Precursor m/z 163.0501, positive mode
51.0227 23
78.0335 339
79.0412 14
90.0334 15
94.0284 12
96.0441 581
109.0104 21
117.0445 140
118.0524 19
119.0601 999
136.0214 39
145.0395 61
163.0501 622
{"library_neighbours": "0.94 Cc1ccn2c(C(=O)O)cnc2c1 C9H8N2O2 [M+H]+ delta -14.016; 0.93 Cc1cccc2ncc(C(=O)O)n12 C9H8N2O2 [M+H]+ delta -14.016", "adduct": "[M+H]+", "formula": "C8H6N2O2", "neutral_losses": "H2O (water) to 145.0395; CO2 (carbon dioxide) to 119.0601; CH2O2 (formic acid (or H2O + CO)) to 117.0445", "smiles": "O=C(O)c1cccc2nccn12", "instrument": "Orbitrap ID-X", "collision_energy": "NCE 45%"}
